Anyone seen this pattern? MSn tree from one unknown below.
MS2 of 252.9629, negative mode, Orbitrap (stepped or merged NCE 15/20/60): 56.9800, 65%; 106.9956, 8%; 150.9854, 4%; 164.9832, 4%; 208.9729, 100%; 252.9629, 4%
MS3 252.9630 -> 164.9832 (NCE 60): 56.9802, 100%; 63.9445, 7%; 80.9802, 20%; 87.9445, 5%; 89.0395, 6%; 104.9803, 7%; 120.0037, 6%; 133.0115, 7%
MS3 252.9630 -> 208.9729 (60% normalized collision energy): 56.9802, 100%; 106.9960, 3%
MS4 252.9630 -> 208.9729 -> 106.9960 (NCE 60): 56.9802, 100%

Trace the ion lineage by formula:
C10H5O4S2- -(C2O4)-> C8H5S2-
C10H5O4S2- -(CO2)-> C9H5O2S2-
Adduct: [M-H]-
Formula: C10H6O4S2
Smiles: O=C(O)c1ccc(-c2ccc(C(=O)O)s2)s1
